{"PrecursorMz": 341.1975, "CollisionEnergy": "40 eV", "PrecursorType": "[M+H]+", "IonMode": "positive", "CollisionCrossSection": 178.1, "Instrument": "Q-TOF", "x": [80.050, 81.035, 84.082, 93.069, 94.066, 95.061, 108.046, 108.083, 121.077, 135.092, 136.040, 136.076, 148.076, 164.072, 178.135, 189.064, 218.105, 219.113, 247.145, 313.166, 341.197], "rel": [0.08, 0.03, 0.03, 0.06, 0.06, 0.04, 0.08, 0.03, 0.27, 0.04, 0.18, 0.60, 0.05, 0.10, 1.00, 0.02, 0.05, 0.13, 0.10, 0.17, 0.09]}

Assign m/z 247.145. C14H19N2O2+. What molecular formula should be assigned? C19H24N4O2. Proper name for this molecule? 2-(6-ethoxypyridin-2-yl)-1-[3-methyl-4-(pyridin-4-yl)piperazin-1-yl]ethan-1-one. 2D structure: CCOc1cccc(CC(=O)N2CCN(c3ccncc3)C(C)C2)n1.
